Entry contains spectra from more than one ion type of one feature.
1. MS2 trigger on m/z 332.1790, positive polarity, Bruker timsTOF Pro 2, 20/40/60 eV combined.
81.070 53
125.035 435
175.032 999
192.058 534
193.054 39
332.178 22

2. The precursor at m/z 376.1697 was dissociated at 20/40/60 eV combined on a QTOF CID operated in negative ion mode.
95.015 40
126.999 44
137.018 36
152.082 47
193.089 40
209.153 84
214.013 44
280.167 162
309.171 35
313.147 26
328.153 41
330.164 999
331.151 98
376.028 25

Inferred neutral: 331.1717 from 332.1790 as [M+H]+, 331.1715 from 376.1697 as [M+HCOO]-
{"formula": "C15H23F2N3O3", "fragments": "from the [M+H]+ precursor, 192.058 C6H8F2N3O2+, 175.032 C6H5F2N2O2+, 125.035 C5H5N2O2+, 81.070 C6H9+", "smiles": "Cn1nc(C(=O)NC(C)(CO)C2CCCCC2)cc1OC(F)F", "name": "N-(2-cyclohexyl-1-hydroxypropan-2-yl)-5-(difluoromethoxy)-1-methyl-1H-pyrazole-3-carboxamide"}
